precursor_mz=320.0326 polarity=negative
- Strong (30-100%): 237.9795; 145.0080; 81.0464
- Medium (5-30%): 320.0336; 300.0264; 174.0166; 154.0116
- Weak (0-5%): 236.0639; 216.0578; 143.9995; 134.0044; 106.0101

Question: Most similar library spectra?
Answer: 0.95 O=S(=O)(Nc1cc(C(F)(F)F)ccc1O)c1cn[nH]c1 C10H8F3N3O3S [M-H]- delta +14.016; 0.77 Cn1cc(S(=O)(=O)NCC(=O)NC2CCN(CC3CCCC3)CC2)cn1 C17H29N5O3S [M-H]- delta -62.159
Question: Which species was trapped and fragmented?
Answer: [M-H]-
Question: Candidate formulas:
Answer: C11H10F3N3O3S (+1.2 ppm), C10H9F2N3O7 (-3.1 ppm), C8H12ClN7O3S (-3.8 ppm), C8H17ClNO8P (+5.7 ppm), C19H12ClNS (+6.2 ppm); 83 CHNOPSFCl formulas within 10 ppm
Question: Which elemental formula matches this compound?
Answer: C11H10F3N3O3S
Question: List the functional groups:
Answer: phenol; aniline nitrogen; sulfonamide; benzene ring; pyrazole; trifluoromethyl
Question: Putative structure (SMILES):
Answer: Cc1[nH]ncc1S(=O)(=O)Nc1cc(C(F)(F)F)ccc1O
Question: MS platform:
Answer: Bruker timsTOF Pro 2
Question: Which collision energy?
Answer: stepped 20/40/60 eV
Question: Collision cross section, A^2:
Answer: 159.3
